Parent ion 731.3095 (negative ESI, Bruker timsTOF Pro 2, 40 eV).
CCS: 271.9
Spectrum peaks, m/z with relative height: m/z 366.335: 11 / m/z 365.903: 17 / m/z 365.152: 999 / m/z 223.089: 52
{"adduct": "[2M-H]-", "precursor_ion": "C36H45F2N4O10-", "fragments": "365.152 C18H22FN2O5-, 223.089 C11H12FN2O2-", "formula": "C18H23FN2O5", "rdbe": "8", "smiles": "O=C(O)CC1(NC(=O)c2ccc(N3CCOCC3)c(F)c2)CCOCC1"}
